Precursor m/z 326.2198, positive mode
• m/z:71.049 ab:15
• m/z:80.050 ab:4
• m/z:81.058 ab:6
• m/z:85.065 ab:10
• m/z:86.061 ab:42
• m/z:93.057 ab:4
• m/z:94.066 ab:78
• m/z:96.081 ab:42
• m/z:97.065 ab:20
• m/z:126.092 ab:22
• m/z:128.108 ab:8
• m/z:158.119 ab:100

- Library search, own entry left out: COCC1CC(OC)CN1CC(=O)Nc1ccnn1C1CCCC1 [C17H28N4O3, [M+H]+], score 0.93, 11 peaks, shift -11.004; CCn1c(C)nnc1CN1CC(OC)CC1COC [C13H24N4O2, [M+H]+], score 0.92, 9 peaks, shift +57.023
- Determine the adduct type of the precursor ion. [M+H]+
- Possible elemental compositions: C14H32ClN3O3 (-2.1 ppm), C15H27N5O3 (+3.5 ppm), C10H28ClN9O (+6.1 ppm), C12H29ClFN7 (-9.8 ppm); 15 CHNOPSFCl formulas within 10 ppm
- Suggest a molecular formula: C15H27N5O3
- Can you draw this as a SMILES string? COCC1CC(OC)CN1Cc1nnnn1CC1CCOCC1
- So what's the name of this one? 5-{[(2S,4R)-4-methoxy-2-(methoxymethyl)pyrrolidin-1-yl]methyl}-1-[(oxan-4-yl)methyl]-1H-1,2,3,4-tetrazole
- MS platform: Bruker timsTOF Pro 2
- CE: 60 eV
- Collision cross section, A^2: 180.6
